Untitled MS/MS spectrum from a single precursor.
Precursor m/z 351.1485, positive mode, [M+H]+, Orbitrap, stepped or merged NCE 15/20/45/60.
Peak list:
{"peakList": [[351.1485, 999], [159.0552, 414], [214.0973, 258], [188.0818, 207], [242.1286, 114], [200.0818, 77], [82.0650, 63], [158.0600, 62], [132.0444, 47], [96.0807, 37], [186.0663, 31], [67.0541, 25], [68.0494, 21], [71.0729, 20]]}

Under [M+H]+, neutral M equals 351.1485 - 1.0073 = 350.1412 Da.
My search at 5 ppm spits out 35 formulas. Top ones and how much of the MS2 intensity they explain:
C16H22N4O3S -0.1 ppm, 100%
C14H16F2N8O -0.8 ppm, 100%
C8H24ClFN8O2S -0.9 ppm, 86%
C16H20ClFN6 -2.8 ppm, 100%
C14H16F2N8O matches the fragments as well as C16H22N4O3S; still, the formula is C16H22N4O3S (-0.1 ppm, RDBE 8).
MS2 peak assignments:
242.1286 C14H16N3O+, loss of C2H7NO2S
214.0973 C12H12N3O+, loss of C4H11NO2S
200.0818 C11H10N3O+, loss of C5H13NO2S
188.0818 C10H10N3O+, loss of C6H13NO2S
159.0552 C9H7N2O+, loss of C7H16N2O2S
96.0807 C6H10N+, loss of C10H13N3O3S
82.0650 C5H8N+, loss of C11H15N3O3S
Candidate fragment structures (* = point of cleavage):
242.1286 *C1CCCN(c2nc3ccccc3c(=O)n2C)C1
159.0552 *c1nc2ccccc2c(=O)n1C
82.0650 *C1CCCN(*)C1
The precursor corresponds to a C16H22N4O3S species with structure S(C)(=O)(=O)N(C)C1CCCN(c2nc3ccccc3c(=O)n2C)C1.
